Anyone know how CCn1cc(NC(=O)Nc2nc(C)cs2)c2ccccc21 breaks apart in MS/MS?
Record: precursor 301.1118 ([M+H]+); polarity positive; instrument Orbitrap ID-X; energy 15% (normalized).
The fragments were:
high (>30%) | 161.1072 [C10H13N2+]
mid (5-30%) | 301.1118 [C15H17N4OS+], 187.0866 [C11H11N2O+], 141.0117 [C5H5N2OS+], 115.0324 [C4H7N2S+]
